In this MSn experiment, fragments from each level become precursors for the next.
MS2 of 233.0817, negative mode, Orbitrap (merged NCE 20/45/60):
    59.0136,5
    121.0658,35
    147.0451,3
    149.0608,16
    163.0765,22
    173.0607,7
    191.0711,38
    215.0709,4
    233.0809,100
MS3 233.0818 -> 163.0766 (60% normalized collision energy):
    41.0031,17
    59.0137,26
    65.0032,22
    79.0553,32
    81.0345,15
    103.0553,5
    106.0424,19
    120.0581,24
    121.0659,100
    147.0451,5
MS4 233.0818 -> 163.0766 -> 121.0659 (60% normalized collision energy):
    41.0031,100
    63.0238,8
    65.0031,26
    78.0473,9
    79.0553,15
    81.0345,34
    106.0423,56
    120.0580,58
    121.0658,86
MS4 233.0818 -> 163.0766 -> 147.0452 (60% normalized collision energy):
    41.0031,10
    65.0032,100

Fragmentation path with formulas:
C13H13O4- -(C3H2O2)-> C10H11O2- -(C2H2O)-> C8H9O-
C13H13O4- -(C3H2O2)-> C10H11O2- -(CH4)-> C9H7O2-
1. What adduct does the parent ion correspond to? [M-H]-
2. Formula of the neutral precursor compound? C13H14O4
3. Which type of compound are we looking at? Tetralins
4. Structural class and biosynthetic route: Polyketides; Naphthalenes
5. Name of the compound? GTRI-02
6. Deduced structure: CC(=O)c1c(O)cc2c(c1C)C(=O)CC(O)C2
7. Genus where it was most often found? Streptomyces
